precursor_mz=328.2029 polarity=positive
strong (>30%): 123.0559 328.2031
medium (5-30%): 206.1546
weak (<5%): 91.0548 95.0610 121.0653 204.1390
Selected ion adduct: [M+H]+
Formula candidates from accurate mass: C12H25N9S (+0.8 ppm), C18H30ClNO2 (-2.7 ppm), C19H25N3O2 (+2.9 ppm), C24H25N (-9.4 ppm); 27 CHNOPSFCl formulas within 10 ppm
Chemical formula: C19H25N3O2
Exercise: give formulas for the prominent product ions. 206.1546 C13H20NO+, 123.0559 C6H7N2O+
Give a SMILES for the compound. COc1ccccc1CC1CCN(C(=O)c2n[nH]c(C)c2C)CC1
Common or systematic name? 1-(4,5-dimethyl-1H-pyrazole-3-carbonyl)-4-[(2-methoxyphenyl)methyl]piperidine
Instrument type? Bruker timsTOF Pro 2
Which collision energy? stepped 20/40/60 eV
CCS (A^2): 185.7
